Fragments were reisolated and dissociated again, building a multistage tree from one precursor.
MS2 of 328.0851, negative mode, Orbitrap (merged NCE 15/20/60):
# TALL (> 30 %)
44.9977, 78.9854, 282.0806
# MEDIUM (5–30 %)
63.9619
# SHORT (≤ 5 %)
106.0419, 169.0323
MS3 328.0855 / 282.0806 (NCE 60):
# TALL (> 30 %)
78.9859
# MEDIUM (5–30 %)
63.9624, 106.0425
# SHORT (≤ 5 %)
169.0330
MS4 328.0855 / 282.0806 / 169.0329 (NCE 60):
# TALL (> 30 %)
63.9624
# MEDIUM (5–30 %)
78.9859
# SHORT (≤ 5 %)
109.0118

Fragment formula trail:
C14H18NO6S-, minus CH2O2 gives C13H16NO4S-, minus C5H7NO2 gives C8H9O2S-
Question: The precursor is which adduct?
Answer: [M+HCOO]-
Question: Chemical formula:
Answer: C13H17NO4S
Question: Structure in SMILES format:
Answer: c1cc(C(=O)NC2CCOC2)cc(S(C)(=O)=O)c1C
